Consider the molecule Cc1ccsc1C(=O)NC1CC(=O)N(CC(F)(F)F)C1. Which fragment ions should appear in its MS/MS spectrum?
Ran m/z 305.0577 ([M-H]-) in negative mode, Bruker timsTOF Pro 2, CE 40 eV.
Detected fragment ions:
m/e;Abund %;annotation
97.0116;100;C5H5S-
70.9961;15;
96.0028;4;
124.0207;3;C6H3FNO-
